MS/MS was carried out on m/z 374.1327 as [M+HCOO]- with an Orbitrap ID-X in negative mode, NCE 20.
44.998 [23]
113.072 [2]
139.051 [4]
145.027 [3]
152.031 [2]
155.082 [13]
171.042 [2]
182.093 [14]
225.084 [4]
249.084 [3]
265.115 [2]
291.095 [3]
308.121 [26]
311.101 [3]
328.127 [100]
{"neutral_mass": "329.1351", "formula": "C15H18F3N3O2", "groups": "amide, primary amine, benzene ring, aryl fluoride", "smiles": "NC(CC(=O)NCC(=O)NC1CC1)Cc1cc(F)c(F)cc1F"}
